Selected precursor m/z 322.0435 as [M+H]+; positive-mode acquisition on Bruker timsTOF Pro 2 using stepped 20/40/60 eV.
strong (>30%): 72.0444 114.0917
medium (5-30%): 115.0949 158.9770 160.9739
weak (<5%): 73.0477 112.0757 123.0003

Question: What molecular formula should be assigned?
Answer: C13H17Cl2NO2S
Question: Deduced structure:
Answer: CN(C)C(=O)CCCS(=O)Cc1ccc(Cl)c(Cl)c1
